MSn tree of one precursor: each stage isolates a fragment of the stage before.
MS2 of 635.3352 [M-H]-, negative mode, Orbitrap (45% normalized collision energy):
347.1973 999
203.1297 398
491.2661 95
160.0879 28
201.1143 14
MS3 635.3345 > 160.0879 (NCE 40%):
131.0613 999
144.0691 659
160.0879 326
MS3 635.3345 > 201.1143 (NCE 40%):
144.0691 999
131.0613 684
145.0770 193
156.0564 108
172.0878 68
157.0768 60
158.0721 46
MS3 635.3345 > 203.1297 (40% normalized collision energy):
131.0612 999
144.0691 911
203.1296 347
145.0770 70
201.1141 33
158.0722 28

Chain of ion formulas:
C38H39N10- -(C29H29N7)-> C9H10N3-
Q: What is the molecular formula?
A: C38H40N10
Q: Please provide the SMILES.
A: Cc1ccc2nc(CN(CCN(Cc3nc4ccc(C)cc4[nH]3)Cc3nc4ccc(C)cc4[nH]3)Cc3nc4ccc(C)cc4[nH]3)[nH]c2c1
